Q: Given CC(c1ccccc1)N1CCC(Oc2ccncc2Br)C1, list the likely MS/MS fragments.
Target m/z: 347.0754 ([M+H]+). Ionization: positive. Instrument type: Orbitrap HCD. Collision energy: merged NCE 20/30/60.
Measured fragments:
#Ion m/z|Rel. Int. %|assignment
105.070|100|C8H9+
243.013|51|C9H12BrN2O+
70.065|21|C4H8N+
173.955|19|C5H5BrNO+
347.074|9|C17H20BrN2O+
79.054|6|C6H7+
278.017|6|
103.054|5|C8H7+
95.049|2|C6H7O+
